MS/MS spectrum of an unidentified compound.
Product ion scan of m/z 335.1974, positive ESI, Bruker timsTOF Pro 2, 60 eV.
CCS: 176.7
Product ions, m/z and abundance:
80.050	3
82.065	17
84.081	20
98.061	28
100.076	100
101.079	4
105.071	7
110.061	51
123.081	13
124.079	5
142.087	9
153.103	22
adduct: [M+H]+
formula: C18H26N2O4
smiles: C1N(C(C)=O)CCCC1(O)C(=O)NCCOc1cc(C)cc(C)c1
